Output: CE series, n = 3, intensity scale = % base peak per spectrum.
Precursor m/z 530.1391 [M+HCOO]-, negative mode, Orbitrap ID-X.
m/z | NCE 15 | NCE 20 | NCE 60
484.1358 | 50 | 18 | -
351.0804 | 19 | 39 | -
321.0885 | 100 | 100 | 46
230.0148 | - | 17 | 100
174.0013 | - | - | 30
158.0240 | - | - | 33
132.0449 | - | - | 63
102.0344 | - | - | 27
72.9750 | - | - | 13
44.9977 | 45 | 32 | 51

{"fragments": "484.1358 C27H22N3O4S-, 351.0804 C19H15N2O3S-, 132.0449 C8H6NO-, 72.9750 C2HOS-", "formula": "C27H23N3O4S", "smiles": "COc1cccc(Cn2c(SCC(=O)NCc3ccccc3)nc3c(oc4ccccc43)c2=O)c1"}
